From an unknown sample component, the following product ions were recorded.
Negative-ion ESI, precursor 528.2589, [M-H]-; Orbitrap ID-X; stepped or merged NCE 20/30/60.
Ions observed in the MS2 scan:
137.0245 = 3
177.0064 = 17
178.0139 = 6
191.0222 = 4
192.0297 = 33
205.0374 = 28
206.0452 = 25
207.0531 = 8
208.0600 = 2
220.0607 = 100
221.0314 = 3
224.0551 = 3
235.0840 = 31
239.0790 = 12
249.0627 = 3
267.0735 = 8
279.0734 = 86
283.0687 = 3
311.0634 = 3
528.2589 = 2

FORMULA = C29H39NO8
SMILES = O=C1c2cc(OC)c(OCC=C(C)CCC=C(C)CCC=C(C)C)c(O)c2CN1C(CCC(=O)O)C(=O)O
